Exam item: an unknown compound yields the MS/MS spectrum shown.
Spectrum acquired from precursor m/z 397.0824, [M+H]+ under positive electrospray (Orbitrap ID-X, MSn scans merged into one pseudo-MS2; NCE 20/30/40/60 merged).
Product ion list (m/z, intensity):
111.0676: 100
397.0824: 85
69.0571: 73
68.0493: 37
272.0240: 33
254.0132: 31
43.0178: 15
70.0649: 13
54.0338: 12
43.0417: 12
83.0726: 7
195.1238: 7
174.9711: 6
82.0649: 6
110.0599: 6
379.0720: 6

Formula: C17H18Cl2N4O3. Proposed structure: CC(=O)Nc1cnn(C2CCN(C(=O)COc3ccc(Cl)cc3Cl)C2)c1.
